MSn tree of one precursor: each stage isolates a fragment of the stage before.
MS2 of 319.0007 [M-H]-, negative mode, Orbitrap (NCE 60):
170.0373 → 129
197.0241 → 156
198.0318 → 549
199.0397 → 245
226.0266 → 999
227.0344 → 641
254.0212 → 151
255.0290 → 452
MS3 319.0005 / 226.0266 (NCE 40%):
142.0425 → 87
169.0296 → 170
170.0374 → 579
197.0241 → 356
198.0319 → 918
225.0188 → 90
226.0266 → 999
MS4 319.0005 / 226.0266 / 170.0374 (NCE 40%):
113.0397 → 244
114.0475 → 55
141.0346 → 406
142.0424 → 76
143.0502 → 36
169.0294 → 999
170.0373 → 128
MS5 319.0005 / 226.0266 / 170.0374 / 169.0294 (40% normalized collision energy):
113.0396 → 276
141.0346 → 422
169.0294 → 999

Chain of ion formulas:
C15H8ClO6-, minus C2H2ClO2 gives C13H6O4-, minus C2O2 gives C11H6O2-, minus H gives C11H5O2-
FORMULA	C15H9ClO6
CLASS	Anthracenes / Anthraquinones
SMILES	O=C1c2cc(CO)cc(O)c2C(=O)c2c1cc(O)c(Cl)c2O
